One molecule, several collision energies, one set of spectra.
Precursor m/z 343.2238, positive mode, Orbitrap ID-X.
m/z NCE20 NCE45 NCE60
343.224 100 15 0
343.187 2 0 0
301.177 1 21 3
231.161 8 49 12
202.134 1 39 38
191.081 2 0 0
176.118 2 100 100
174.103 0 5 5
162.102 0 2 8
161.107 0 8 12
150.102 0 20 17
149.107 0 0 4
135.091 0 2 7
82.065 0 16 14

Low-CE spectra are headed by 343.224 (C18H27N6O+); high-CE spectra are headed by 176.118 (C10H14N3+).
{"adduct": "[M+H]+", "fragments": "301.177 C15H21N6O+, 231.161 C13H19N4+, 202.134 C12H16N3+, 176.118 C10H14N3+, 161.107 C10H13N2+, 150.102 C8H12N3+, 82.065 C5H8N+", "formula": "C18H26N6O", "smiles": "Cc1nc2c(c(N3CCN(Cc4nc(C(C)C)no4)CC3)n1)CCC2"}
